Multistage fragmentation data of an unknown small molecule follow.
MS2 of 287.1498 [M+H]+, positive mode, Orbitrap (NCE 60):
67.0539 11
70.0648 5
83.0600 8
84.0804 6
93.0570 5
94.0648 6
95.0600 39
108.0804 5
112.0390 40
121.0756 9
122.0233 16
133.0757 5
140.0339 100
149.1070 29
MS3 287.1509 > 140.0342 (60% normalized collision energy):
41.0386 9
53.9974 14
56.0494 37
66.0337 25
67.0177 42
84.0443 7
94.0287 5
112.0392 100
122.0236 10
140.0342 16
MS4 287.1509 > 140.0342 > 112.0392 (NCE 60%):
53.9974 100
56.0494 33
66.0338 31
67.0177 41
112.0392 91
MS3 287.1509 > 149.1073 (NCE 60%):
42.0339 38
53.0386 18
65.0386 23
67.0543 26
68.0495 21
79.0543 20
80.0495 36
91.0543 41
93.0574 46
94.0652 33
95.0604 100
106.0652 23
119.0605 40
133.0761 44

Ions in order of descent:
C15H19N4O2+ -(C6H6N2O2)-> C9H13N2+
Assigned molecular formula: C15H18N4O2
Which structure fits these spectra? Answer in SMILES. Cn1nccc1C1CCCCN1C(=O)c1ccc[nH]c1=O
